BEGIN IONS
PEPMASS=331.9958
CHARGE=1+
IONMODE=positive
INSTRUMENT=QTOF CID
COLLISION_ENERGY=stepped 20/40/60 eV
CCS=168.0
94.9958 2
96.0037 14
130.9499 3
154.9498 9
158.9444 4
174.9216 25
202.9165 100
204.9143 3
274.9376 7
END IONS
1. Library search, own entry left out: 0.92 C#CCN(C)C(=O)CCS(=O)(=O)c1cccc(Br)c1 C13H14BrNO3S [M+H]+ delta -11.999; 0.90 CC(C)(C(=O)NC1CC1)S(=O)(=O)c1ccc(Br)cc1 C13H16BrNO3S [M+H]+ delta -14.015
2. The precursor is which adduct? [M+H]+
3. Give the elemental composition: C12H14BrNO3S
4. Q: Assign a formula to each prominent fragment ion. 274.9376 C9H8BrO3S+; 202.9165 C6H4BrOS+; 174.9216 C5H4BrS+; 154.9498 C6H4Br+; 96.0037 C5H4S+
5. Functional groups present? amide, sulfone, benzene ring, aryl bromide
6. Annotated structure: O=C(CCS(=O)(=O)c1cccc(Br)c1)NC1CC1
